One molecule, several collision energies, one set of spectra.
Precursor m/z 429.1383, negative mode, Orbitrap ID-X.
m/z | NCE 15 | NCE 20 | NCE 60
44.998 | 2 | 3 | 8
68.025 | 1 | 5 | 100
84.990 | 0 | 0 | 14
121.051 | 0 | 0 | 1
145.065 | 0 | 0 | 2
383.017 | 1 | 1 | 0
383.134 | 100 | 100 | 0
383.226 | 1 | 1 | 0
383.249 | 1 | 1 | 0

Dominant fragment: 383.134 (C17H18F3N4O3-) at low energy, 68.025 (C2H2N3-) at high energy.
What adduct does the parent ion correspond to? [M+HCOO]-
What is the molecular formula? C17H19F3N4O3
Best-matching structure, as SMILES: O=C(CCn1ccnn1)NC1(c2cccc(OC(F)(F)F)c2)CCOCC1
